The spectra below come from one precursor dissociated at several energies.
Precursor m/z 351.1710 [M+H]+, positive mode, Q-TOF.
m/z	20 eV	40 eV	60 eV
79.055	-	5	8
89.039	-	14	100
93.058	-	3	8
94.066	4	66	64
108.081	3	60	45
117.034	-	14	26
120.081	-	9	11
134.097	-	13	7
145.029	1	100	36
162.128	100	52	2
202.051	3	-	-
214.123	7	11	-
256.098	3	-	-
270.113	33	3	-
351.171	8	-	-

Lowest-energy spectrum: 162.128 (C11H16N+) on top. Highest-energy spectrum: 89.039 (C7H5+) on top.
Q: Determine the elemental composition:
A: C21H22N2O3
Q: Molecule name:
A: 3-[2-(1-methyl-1H-pyrrol-2-yl)azepane-1-carbonyl]-1H-isochromen-1-one
Q: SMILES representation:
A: Cn1cccc1C1CCCCCN1C(=O)c1cc2ccccc2c(=O)o1
